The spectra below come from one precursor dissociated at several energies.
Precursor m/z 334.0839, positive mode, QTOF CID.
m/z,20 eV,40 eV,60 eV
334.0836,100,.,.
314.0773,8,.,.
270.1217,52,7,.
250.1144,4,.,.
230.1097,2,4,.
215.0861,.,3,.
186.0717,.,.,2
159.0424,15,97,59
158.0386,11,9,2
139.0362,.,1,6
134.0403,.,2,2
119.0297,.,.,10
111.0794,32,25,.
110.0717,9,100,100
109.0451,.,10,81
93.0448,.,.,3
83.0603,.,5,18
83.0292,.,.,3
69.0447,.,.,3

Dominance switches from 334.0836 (C13H15F3N3O2S+) to 110.0717 (C5H8N3+) across the collision energy range.
Question: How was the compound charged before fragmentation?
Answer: [M+H]+
Question: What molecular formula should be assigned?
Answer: C13H14F3N3O2S
Question: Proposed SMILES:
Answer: Cc1cc(NS(=O)(=O)Cc2ccccc2C(F)(F)F)n(C)n1
Question: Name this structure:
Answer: N-(1,3-dimethyl-1H-pyrazol-5-yl)-1-[2-(trifluoromethyl)phenyl]methanesulfonamide
